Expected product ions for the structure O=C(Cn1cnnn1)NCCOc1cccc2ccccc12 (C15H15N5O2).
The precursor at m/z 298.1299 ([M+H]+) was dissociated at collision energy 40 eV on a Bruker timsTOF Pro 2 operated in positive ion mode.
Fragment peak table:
{"Mz": [127.055,126.068,145.064,143.072,155.061,85.050,152.050,100.053,72.044,153.070,116.063,98.073],
 "h": [100.0,59.9,39.1,16.6,16.2,15.9,15.9,15.5,15.4,15.4,15.1,14.6],
 "ann": ["C10H7+","","C10H9O+","","","C2H5N4+","","","C3H6NO+","C12H9+","C9H8+",""]}
